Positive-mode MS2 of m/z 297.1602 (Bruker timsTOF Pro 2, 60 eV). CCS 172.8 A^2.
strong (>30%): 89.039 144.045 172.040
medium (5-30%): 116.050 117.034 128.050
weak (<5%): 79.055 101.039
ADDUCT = [M+H]+
FORMULA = C18H20N2O2
SMILES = c1cccc2c(C(=O)NCC3(C4CC4)CCC3)c[nH]c(=O)c12
NAME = N-[(1-cyclopropylcyclobutyl)methyl]-1-oxo-1,2-dihydroisoquinoline-4-carboxamide
